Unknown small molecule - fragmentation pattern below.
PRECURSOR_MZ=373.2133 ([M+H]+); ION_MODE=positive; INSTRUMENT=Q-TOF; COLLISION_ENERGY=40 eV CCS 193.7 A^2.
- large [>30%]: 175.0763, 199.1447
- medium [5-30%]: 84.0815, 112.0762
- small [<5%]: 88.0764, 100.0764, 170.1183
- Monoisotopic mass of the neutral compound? 372.2049
- Precursor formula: C21H29N2O4+
- Major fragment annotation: 199.1447 C10H19N2O2+, 175.0763 C11H11O2+, 170.1183 C9H16NO2+, 112.0762 C6H10NO+, 84.0815 C5H10N+
- Ion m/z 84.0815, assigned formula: C5H10N+
- Going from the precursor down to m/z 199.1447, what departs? C11H10O2
- Any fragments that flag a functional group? 100.0764 = methylene-morpholinium; 84.0815 = tetrahydropyridinium (piperidine type)
- Composition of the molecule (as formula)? C21H28N2O4
- Calc. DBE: 9
- Please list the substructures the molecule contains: amide; phenol; benzene ring; piperidine; morpholine
- Annotated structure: O=C(c1cc2c(cc1O)CCCC2)N1CCCC(C(=O)N2CCOCC2)C1
- What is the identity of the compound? 3-[3-(morpholine-4-carbonyl)piperidine-1-carbonyl]-5,6,7,8-tetrahydronaphthalen-2-ol
